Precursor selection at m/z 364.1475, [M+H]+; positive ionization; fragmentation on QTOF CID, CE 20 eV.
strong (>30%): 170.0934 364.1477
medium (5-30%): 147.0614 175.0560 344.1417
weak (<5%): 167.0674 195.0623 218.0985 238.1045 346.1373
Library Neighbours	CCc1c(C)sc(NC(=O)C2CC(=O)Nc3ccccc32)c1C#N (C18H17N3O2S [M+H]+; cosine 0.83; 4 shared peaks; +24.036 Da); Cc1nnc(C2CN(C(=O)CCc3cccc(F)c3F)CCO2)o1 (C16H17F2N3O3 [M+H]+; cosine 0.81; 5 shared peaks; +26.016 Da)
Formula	C18H19F2N3O3
Fragments	344.1417 C18H19FN3O3+; 238.1045 C13H14F2NO+; 195.0623 C11H9F2O+; 167.0674 C10H9F2+
Groups	amide; benzene ring; morpholine; aryl fluoride
Smiles	O1CCN(C(=O)C2CC(F)(c3cccc(F)c3)C2)CC1c1nnc(C)o1
